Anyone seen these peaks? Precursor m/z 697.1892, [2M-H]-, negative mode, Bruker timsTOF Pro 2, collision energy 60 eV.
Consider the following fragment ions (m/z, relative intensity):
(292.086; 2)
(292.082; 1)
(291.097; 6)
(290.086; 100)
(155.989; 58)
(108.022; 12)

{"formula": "C17H19NO5S", "smiles": "Cc1cc(C)cc(N(C)S(=O)(=O)c2ccc(OCC(=O)O)cc2)c1", "name": "2-{4-[(3,5-dimethylphenyl)(methyl)sulfamoyl]phenoxy}acetic acid"}
